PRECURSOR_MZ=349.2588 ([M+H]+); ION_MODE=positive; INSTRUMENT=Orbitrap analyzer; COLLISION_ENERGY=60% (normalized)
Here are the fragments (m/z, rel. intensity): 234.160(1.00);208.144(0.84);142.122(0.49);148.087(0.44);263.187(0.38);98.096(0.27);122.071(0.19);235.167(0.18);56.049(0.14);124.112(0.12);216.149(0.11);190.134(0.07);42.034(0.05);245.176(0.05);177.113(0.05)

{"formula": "C19H32N4O2", "smiles": "Cc1cc(N2CCC(C)(O)CC2)nc(C(C)N2CCC(C)(O)CC2)n1"}
